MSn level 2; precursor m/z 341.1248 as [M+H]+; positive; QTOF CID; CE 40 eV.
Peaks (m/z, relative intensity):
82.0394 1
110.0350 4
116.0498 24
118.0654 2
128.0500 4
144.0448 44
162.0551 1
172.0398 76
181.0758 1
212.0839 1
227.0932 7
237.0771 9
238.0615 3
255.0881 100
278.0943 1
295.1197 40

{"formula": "C17H16N4O4", "groups": "carboxylic acid, amide, phenol, benzene ring, pyridine, pyrazole", "smiles": "CC(C)(C(=O)O)n1cc(NC(=O)c2cc(O)nc3ccccc23)cn1"}
